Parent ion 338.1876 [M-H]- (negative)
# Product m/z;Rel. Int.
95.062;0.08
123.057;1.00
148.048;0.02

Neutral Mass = 339.1947
Formula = C20H25N3O2
Rdbe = 10
Smiles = Cc1n[nH]c(=O)c(C(=O)NC2CC(C)(C)CCc3ccccc32)c1C
Instrument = Bruker timsTOF Pro 2
Collision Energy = 60 eV
Ccs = 191.0
